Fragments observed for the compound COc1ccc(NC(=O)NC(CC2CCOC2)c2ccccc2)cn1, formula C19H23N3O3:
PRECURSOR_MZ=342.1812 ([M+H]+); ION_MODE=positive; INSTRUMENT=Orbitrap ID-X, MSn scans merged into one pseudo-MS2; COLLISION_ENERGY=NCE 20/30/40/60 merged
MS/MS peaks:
# big peaks [> 30 %]
129.070 136.027 151.050 157.101 168.077
# mid-size peaks [5–30 %]
80.037 82.029 91.054 108.032 110.047 125.071 128.062 131.085 137.035 142.078 342.181
